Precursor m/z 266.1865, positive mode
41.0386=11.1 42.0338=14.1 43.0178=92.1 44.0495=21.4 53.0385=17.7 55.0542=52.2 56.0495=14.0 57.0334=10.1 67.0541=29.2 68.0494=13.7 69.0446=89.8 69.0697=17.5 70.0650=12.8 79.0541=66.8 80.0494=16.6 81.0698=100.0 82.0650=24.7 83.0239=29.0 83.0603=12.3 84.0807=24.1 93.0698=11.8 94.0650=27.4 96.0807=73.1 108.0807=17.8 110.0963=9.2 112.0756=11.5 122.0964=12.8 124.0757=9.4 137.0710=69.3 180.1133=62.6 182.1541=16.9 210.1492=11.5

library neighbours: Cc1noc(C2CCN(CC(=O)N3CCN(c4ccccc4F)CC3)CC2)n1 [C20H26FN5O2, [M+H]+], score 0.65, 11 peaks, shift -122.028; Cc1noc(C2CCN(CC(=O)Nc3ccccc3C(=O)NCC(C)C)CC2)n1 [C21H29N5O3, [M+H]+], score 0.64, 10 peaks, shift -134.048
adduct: [M+H]+
candidate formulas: C14H23N3O2 (+0.7 ppm), C11H24FN3O3 (-3.6 ppm), C9H24ClN7 (+4.0 ppm); 4 CHNOPSFCl formulas within 5 ppm
formula: C14H23N3O2
smiles: Cc1noc(C2CCN(CC3CCCCO3)CC2)n1
instrument: Orbitrap ID-X
collision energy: 60% (normalized)
